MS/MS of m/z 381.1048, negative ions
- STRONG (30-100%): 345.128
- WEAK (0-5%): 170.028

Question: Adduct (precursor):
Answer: [M+Cl]-
Question: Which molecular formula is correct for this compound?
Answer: C18H22N2O3S
Question: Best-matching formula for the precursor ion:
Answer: C18H22ClN2O3S-
Question: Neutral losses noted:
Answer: ClH (hydrogen chloride) to 345.128
Question: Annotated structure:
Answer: Cc1ccc(S(=O)(=O)NCCC(=O)Nc2c(C)cccc2C)cc1
Question: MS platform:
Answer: Orbitrap ID-X
Question: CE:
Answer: NCE 20
